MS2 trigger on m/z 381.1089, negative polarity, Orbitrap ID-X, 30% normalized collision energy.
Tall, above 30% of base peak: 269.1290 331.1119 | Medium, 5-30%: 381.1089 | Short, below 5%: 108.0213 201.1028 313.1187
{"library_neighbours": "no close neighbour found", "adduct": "[M-H]-", "formula": "C18H20F2N2O3S", "fragments": "331.1119 C17H19N2O3S-", "smiles": "CCCN1Cc2cccc(NS(=O)(=O)c3ccccc3OC(F)F)c2C1"}
